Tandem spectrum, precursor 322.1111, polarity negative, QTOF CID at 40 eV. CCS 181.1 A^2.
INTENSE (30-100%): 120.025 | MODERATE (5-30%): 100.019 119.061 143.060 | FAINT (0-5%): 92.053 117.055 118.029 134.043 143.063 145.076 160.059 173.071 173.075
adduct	[M-H]-
neutral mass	323.1182
candidate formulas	C17H14FN5O (+0.4 ppm), C13H19F2NO6 (+1.0 ppm), C20H13N5 (+4.0 ppm), C17H17N5S (-6.5 ppm), C11H16F3N5O3 (-6.6 ppm); 42 CHNOPSFCl formulas within 10 ppm
formula	C17H14FN5O
precursor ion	C17H13FN5O-
fragments	143.060 C9H7N2-, 120.025 C7H3FN-, 100.019 C7H2N-
groups	alcohol; aniline nitrogen; nitrile; benzene ring; aryl fluoride
smiles	N#Cc1ccc(F)cc1CNc1ccc(-n2cc(CO)nn2)cc1
name	4-fluoro-2-[({4-[4-(hydroxymethyl)-1H-1,2,3-triazol-1-yl]phenyl}amino)methyl]benzonitrile
